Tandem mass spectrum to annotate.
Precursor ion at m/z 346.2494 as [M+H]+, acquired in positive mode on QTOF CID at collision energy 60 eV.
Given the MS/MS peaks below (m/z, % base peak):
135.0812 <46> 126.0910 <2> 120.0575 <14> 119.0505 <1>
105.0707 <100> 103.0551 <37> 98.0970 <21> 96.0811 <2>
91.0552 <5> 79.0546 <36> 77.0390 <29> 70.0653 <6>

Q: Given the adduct [M+H]+, what is the neutral mass? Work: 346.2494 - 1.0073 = 345.2421 Da.
Mass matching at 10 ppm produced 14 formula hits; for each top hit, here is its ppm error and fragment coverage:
C13H31N9S -0.5 ppm, 88%
C20H31N3O2 +1.4 ppm, 100%
C17H32FN3O3 -1.9 ppm, 90%
C13H28FN9O +5.9 ppm, 100%
Result: C20H31N3O2 (+1.4 ppm, RDBE 7). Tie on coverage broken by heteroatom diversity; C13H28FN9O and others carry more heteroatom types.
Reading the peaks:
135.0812 C9H11O+, loss of C11H21N3O
105.0707 C8H9+, loss of C12H23N3O2
103.0551 C8H7+, loss of C12H25N3O2
98.0970 C6H12N+, loss of C14H20N2O2
79.0546 C6H7+, loss of C14H25N3O2
77.0390 C6H5+, loss of C14H27N3O2; phenyl
70.0653 C4H8N+, loss of C16H24N2O2
These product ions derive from COc1ccccc1C(C)N1CCN(C(=O)C2CCCN(C)C2)CC1, molecular formula C20H31N3O2.
